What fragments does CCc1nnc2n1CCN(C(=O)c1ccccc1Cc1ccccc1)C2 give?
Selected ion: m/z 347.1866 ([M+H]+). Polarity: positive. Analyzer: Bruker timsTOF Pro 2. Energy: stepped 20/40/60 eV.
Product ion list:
m/z 347.1881[100], 195.0815[66], 177.0707[34], 194.0737[19], 165.0708[11], 152.0628[8], 176.0629[8], 167.0859[5].
Collision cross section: 176.3
